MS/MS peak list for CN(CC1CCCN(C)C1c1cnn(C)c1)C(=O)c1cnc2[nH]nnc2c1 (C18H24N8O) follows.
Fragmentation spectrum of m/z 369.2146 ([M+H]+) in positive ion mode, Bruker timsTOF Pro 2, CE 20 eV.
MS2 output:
(95.0606 6)  (110.0966 10)  (135.0924 17)  (147.0302 3)  (149.1076 5)  (161.1078 4)  (180.1502 10)  (192.1503 87)  (341.2078 5)  (351.2043 2)  (369.2151 100)
Collision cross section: 194.2
